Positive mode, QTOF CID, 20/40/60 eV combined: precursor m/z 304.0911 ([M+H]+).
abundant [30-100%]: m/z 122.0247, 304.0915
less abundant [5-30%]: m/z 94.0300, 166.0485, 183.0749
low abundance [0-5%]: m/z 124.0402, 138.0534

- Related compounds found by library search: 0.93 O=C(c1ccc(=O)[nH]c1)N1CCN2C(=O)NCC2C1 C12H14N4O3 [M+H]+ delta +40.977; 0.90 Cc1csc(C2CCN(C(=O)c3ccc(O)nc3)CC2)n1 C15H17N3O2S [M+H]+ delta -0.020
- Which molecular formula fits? C12H12F3N3O3
- Which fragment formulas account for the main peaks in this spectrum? 183.0749 C6H10F3N2O+; 166.0485 C6H7F3NO+; 138.0534 C5H7F3N+
- Proposed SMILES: NC(=O)C1CN(C(=O)c2ccc(O)nc2)CC1C(F)(F)F
